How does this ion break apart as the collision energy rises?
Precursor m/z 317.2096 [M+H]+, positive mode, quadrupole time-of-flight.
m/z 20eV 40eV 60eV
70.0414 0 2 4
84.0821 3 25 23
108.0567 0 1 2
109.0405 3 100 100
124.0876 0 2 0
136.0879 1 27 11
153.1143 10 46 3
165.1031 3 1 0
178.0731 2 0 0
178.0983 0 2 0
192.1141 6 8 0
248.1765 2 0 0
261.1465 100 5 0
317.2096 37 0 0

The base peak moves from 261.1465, C12H17N6O+, at the lowest energy to 109.0405, C5H5N2O+, at the highest.
fragments: 261.1465 C12H17N6O+; 153.1143 C7H13N4+; 136.0879 C7H10N3+; 109.0405 C5H5N2O+; 84.0821 C5H10N+
formula: C16H24N6O
smiles: Cc1cc(C(=O)N2CCCCC2c2nc[nH]n2)nn1C(C)(C)C
